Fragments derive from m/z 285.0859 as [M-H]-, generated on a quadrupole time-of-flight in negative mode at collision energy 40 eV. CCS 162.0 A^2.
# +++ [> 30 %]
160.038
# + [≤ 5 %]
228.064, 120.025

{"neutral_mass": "286.0929", "formula": "C13H13F3N2O2", "smiles": "CNC(=O)C1(C(=O)Nc2cccc(C(F)(F)F)c2)CC1"}
